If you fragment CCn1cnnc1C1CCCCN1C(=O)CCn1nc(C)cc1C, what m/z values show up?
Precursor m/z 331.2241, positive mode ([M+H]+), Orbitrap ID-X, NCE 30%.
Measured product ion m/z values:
[
84.0807,2
97.0760,10
98.0713,7
138.0914,3
151.0867,100
152.0818,15
235.1557,12
]
